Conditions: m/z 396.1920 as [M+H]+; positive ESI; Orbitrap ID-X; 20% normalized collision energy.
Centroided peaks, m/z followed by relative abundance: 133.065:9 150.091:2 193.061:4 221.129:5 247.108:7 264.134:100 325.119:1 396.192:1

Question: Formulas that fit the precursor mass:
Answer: C22H25N3O4 (+0.5 ppm), C16H30ClF4NO3 (-0.8 ppm), C14H26F5N3O4 (+1.0 ppm), C14H30Cl2F3N5 (+4.3 ppm); 43 CHNOPSFCl formulas within 5 ppm
Question: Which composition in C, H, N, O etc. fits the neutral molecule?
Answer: C22H25N3O4
Question: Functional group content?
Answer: amide, alcohol, methoxy, urea, benzene ring, pyrrolidine
Question: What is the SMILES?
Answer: COc1ccc(C(=O)N2CCCC2)cc1NC(=O)NC1c2ccccc2CC1O
